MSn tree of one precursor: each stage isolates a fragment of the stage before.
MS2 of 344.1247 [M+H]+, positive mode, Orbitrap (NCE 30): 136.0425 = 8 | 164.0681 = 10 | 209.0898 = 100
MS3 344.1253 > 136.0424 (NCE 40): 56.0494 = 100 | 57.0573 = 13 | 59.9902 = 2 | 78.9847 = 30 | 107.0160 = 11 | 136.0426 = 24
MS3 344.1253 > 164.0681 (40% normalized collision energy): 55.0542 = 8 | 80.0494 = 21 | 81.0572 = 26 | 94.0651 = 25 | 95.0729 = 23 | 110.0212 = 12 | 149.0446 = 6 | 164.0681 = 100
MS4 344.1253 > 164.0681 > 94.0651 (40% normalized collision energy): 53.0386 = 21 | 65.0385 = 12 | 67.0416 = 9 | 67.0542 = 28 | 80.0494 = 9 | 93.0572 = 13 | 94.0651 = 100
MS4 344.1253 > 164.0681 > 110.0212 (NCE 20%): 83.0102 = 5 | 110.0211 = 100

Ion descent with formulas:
C12H21F3N3O3S+ -(C8H11F3N2O)-> C4H10NO2S+
C12H21F3N3O3S+ -(C5H12N2O3S)-> C7H9F3N+ -(CHF3)-> C6H8N+
C12H21F3N3O3S+ -(C5H12N2O3S)-> C7H9F3N+ -(C4H6)-> C3H3F3N+
formula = C12H20F3N3O3S
smiles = O=C(NCC1CCN(CC(F)(F)F)C1)N1CCS(=O)(=O)CC1
